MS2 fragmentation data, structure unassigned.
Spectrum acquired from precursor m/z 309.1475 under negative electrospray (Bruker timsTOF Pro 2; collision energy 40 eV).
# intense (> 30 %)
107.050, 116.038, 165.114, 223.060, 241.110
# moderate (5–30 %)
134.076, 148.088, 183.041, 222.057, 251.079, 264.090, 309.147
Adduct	[M-H]-
Fragments	264.090 C14H10N5O-; 241.110 C13H13N4O-; 165.114 C8H13N4-; 148.088 C8H10N3-; 116.038 C7H4N2-
Formula	C16H18N6O
Rdbe	11
Groups	amide; tertiary amine; benzene ring; piperazine; imidazole; pyrazole
Smiles	C1CN(C)C(c2ncc[nH]2)CN1C(=O)c1ccc2[nH]ncc2c1
